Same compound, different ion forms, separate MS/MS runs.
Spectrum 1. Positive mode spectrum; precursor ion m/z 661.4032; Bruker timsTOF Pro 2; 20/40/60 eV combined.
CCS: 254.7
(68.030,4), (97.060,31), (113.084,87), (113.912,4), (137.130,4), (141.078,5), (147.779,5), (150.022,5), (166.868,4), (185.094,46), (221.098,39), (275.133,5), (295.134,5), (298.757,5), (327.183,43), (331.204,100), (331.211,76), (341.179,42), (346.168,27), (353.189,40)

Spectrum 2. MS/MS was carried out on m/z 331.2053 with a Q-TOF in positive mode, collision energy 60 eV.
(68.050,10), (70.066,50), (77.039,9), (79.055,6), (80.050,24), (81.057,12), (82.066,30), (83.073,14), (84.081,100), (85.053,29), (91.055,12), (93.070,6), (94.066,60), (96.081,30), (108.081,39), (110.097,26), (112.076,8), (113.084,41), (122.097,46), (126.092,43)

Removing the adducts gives 330.1980 from 661.4032 as [2M+H]+; 330.1980 from 331.2053 as [M+H]+.
- So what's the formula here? C16H30N2O3S
- Can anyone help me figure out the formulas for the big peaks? from the [M+H]+ precursor, 126.092 C7H12NO+, 122.097 C8H12N+, 94.066 C6H8N+, 84.081 C5H10N+, 70.066 C4H8N+
- Report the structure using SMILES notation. CC(=O)N(CC1CCCN1S(=O)(=O)CCC(C)(C)C)C1CC1
